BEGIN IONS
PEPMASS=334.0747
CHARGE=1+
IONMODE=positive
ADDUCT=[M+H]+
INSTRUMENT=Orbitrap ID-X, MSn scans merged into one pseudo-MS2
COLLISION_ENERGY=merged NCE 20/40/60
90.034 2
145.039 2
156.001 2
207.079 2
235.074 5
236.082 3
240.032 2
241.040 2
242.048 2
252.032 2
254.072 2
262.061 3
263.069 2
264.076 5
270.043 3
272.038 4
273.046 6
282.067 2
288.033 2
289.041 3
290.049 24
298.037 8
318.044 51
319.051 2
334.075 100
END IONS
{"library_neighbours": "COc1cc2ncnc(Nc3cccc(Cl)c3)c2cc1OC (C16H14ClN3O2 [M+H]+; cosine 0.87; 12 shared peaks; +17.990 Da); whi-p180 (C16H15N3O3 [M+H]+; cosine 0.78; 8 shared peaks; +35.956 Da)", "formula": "C16H13ClFN3O2", "fragments": "318.044 C15H10ClFN3O2+, 298.037 C15H9ClN3O2+, 290.049 C14H10ClFN3O+, 270.043 C14H9ClN3O+, 264.076 C15H10N3O2+", "rdbe": "11", "smiles": "COc1cc2ncnc(Nc3ccc(Cl)cc3F)c2cc1OC"}
